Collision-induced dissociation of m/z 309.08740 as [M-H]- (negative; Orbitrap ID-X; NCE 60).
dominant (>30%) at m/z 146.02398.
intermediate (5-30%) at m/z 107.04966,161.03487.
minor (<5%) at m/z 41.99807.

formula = C17H14N2O4
smiles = Cc1ccccc1OCC(=O)NN1C(=O)c2ccccc2C1=O
